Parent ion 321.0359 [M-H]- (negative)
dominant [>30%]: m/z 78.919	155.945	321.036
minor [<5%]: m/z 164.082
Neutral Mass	322.0429
Formula	C13H15BrN4O
Smiles	Cc1c(C(C)NC(=O)c2cncc(Br)c2)cnn1C
Name	5-bromo-N-[1-(1,5-dimethyl-1H-pyrazol-4-yl)ethyl]pyridine-3-carboxamide
Instrument	Bruker timsTOF Pro 2
Collision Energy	20/40/60 eV combined
Ccs	171.7
